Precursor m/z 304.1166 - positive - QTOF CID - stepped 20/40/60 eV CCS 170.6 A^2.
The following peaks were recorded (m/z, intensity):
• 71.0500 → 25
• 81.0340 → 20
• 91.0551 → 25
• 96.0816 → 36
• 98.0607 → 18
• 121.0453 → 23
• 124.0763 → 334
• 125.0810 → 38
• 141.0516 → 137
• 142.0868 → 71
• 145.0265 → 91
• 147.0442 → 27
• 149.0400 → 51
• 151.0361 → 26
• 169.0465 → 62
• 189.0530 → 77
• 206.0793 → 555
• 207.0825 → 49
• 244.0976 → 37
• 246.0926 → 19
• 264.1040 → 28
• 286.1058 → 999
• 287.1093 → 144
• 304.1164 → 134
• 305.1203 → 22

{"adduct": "[M+H]+", "formula": "C14H16F3NO3", "smiles": "N(CCOc1cccc(C(F)(F)F)c1)C(=O)C1(O)CCC1", "name": "1-hydroxy-N-{2-[3-(trifluoromethyl)phenoxy]ethyl}cyclobutane-1-carboxamide"}
